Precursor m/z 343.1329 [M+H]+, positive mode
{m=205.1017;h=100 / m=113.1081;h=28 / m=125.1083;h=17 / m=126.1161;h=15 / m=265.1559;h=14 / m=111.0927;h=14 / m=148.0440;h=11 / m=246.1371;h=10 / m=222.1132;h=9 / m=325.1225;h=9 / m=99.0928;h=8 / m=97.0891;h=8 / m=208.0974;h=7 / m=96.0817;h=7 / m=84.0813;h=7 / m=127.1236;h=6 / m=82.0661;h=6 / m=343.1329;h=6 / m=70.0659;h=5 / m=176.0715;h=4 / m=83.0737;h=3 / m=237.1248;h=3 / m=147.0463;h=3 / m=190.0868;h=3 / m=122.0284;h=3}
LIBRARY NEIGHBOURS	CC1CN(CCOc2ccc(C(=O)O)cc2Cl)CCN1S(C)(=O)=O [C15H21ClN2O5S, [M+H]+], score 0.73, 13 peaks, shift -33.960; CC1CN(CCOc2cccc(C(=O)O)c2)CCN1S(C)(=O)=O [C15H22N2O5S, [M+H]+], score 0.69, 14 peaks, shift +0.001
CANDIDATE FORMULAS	C15H20ClFN4O2 (-0.8 ppm), C15H22N2O5S (+2.0 ppm), C18H19ClN4O (+2.6 ppm), C11H15F5N6O (+8.4 ppm); 74 CHNOPSFCl formulas within 10 ppm
FORMULA	C15H22N2O5S
FRAGMENTS	265.1559 C14H21N2O3+; 205.1017 C8H17N2O2S+; 126.1161 C7H14N2+; 125.1083 C7H13N2+; 113.1081 C6H13N2+
NAME	3-[2-(4-methanesulfonyl-1,4-diazepan-1-yl)ethoxy]benzoic acid
SMILES	CS(=O)(=O)N1CCCN(CCOc2cccc(C(=O)O)c2)CC1
INSTRUMENT	Bruker timsTOF Pro 2
COLLISION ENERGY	40 eV
CCS	178.4
